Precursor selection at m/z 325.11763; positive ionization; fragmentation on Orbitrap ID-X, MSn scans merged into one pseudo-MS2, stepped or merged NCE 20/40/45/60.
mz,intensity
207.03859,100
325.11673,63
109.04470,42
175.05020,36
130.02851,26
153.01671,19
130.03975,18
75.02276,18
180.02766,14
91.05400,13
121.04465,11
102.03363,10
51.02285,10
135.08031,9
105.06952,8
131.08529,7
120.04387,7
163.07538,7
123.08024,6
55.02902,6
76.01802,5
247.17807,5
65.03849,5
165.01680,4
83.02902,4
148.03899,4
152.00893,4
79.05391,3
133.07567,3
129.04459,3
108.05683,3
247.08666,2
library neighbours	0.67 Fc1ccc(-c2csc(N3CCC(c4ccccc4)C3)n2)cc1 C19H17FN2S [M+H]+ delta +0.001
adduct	[M+H]+
candidate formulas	C15H20ClF3O2 (-0.1 ppm), C18H16N2O4 (-2.0 ppm), C12H21ClF4O3 (-3.6 ppm); 31 CHNOPSFCl formulas within 5 ppm
formula	C18H16N2O4
fragments	175.05020 C9H7N2O2+; 135.08031 C9H11O+; 130.02851 C8H4NO+; 120.04387 C7H6NO+; 105.06952 C8H9+; 102.03363 C7H4N+; 91.05400 C7H7+; 75.02276 C6H3+
rdbe	12
smiles	Cc1cc(C)cc(OCC(=O)NN2C(=O)c3ccccc3C2=O)c1
